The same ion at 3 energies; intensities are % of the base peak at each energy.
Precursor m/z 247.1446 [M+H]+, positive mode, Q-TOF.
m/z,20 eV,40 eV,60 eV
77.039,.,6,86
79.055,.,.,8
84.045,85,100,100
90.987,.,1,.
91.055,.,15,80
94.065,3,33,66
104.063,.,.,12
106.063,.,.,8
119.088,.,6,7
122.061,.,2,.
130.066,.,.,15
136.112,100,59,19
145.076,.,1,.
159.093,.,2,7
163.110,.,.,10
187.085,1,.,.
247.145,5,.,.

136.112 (C9H14N+) dominates at low energy and 84.045 (C4H6NO+) at high energy.
Question: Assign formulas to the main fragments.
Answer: 136.112 C9H14N+; 130.066 C9H8N+; 104.063 C8H8+; 94.065 C6H8N+; 91.055 C7H7+; 84.045 C4H6NO+; 77.039 C6H5+
Question: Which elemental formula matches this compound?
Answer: C14H18N2O2
Question: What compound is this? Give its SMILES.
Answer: CC(C)c1cccc(NC(=O)C2CCC(=O)N2)c1
